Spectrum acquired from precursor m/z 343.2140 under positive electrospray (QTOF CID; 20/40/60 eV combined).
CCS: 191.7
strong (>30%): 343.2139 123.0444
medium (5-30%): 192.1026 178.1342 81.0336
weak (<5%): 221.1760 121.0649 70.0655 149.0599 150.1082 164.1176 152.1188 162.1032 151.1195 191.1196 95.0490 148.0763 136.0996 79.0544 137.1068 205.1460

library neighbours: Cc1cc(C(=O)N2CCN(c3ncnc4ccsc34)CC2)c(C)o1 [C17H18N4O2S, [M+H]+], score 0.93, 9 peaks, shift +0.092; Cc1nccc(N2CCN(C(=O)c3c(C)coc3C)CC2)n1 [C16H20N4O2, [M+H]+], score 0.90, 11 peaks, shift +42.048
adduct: [M+H]+
candidate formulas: C12H26N10S (+1.3 ppm), C19H26N4O2 (+3.4 ppm), C16H30N4O2S (-6.5 ppm), C16H32F2O3S (+7.9 ppm), C13H31ClN4O4 (+9.8 ppm); 32 CHNOPSFCl formulas within 10 ppm
formula: C19H26N4O2
groups: amide; piperazine; furan; pyrimidine
smiles: Cc1cc(N2CCN(C(=O)c3cc(C)oc3C)CC2)nc(C(C)C)n1
